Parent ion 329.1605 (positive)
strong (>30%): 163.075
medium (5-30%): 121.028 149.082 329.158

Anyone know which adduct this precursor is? [M+H]+. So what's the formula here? C17H20N4O3. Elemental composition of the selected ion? C17H21N4O3+. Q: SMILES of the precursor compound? C(CNC(=O)c1ccc(OC(C)C)cc1)NC(=O)c1cnccn1. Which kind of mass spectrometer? Orbitrap ID-X. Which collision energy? NCE 20.
